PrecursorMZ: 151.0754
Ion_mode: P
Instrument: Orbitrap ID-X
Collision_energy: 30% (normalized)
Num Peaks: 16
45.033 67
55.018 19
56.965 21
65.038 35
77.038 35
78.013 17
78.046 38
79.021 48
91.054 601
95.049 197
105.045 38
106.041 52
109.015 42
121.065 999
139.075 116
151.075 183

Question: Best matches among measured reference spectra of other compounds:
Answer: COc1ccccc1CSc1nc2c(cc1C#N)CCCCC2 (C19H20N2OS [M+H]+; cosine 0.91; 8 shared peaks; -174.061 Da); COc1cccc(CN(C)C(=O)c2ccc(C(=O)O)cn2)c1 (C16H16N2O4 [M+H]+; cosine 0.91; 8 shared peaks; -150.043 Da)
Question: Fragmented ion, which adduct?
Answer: [M+H-H2O]+
Question: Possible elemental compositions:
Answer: C9H12O3 (+0.3 ppm), C7H14F2S (+1.5 ppm)
Question: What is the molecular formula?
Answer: C9H12O3
Question: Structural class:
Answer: Benzene and substituted derivatives / Methoxybenzenes
Question: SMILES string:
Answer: COc1ccc(CO)c(OC)c1
Question: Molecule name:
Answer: 2,4-Dimethoxybenzyl alcohol
